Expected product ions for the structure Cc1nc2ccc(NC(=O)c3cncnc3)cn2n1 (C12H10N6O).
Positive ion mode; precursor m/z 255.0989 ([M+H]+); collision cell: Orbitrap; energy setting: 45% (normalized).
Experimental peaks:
>30% | 255.0984 [C12H11N6O+] / 150.0656 / 148.0737 [C7H8N4+] / 107.0235 [C5H3N2O+]
5-30% | 228.0876 / 175.0609 [C8H7N4O+] / 159.0659 [C8H7N4+] / 149.0817 [C7H9N4+] / 122.0707 / 121.0630 / 109.0391 [C5H5N2O+] / 81.0443 [C4H5N2+] / 80.0364 [C4H4N2+]
<5% | 97.0392 / 82.0283 / 79.0286 [C4H3N2+]
